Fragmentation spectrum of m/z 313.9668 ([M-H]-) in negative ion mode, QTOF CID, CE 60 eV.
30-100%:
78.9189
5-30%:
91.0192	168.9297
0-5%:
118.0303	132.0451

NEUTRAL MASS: 314.9742
FORMULA: C11H10BrNO5
PRECURSOR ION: C11H9BrNO5-
FRAGMENTS: 168.9297 C6H2BrO-, 91.0192 C6H3O-, 78.9189 Br-
SMILES: CC(NC(=O)c1cc(Br)c2c(c1)OCO2)C(=O)O
